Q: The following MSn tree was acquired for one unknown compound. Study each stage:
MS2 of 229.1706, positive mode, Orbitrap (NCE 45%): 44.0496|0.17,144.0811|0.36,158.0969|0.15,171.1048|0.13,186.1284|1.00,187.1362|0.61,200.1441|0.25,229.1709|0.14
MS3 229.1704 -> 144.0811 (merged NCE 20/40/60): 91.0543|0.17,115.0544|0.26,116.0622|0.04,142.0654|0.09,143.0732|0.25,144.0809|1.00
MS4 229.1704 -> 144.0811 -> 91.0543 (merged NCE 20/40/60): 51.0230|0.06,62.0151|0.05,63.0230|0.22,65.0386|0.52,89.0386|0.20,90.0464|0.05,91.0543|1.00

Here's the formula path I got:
C15H21N2+ -(C5H11N)-> C10H10N+ -(C3H3N)-> C7H7+
ADDUCT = [M+H]+
FORMULA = C15H20N2
CLASS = Benzodiazepines / 1,4-benzodiazepines
SMILES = c1cc2c3c(c1)C1CCCC1CN3CCNC2
NAME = Vabicaserin
